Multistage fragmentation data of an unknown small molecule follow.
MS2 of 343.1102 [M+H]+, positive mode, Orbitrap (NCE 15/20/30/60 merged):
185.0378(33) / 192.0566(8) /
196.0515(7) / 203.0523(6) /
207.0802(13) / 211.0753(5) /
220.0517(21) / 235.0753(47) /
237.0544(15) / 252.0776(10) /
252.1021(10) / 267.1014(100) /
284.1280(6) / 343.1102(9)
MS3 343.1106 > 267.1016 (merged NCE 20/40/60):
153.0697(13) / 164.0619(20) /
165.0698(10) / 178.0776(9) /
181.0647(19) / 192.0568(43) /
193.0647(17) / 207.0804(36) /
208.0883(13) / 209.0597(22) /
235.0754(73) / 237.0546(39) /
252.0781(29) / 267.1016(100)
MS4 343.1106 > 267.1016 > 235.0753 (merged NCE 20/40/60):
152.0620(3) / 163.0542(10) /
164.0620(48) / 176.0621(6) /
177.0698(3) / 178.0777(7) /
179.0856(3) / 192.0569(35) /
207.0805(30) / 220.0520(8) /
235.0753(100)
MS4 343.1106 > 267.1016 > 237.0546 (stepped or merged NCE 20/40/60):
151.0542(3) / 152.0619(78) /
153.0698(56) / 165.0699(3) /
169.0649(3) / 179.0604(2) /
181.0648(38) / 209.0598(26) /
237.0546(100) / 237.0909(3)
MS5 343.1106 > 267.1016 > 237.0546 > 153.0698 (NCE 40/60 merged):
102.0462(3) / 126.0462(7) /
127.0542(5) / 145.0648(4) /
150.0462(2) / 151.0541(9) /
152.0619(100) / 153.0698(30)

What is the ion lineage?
C18H19N2O3S+ -(CH4N2S)-> C17H15O3+ -(CH4O)-> C16H11O2+
C18H19N2O3S+ -(CH4N2S)-> C17H15O3+ -(C2H6)-> C15H9O3+ -(C3O3)-> C12H9+
What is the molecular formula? C18H18N2O3S. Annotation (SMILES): N1C(=S)NC(c2ccc(OC)c3ccccc23)C(C(=O)OC)=C1C. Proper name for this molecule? methyl 4-(4-methoxy-1-naphthyl)-6-methyl-2-thioxo-1,2,3,4-tetrahydro-5-pyrimidinecarboxylate.
